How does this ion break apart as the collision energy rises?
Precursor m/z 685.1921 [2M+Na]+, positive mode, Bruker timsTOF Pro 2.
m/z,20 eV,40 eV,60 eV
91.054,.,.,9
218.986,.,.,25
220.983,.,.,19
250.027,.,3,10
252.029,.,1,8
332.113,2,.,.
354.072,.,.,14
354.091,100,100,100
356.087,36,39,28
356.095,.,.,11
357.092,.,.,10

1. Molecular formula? C15H22ClNO3S
2. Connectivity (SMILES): COc1cc(C)c(Cl)cc1S(=O)(=O)N(C)C1CCCCC1
3. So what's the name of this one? 5-chloro-N-cyclohexyl-2-methoxy-N,4-dimethylbenzene-1-sulfonamide
